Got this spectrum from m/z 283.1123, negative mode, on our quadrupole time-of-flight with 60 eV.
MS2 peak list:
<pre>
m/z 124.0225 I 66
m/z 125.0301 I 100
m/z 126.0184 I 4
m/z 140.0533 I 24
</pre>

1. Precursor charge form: [M-H]-
2. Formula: C13H20N2O3S
3. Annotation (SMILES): CC(C)(C)c1csc(C2CN(CC(=O)O)CCO2)n1
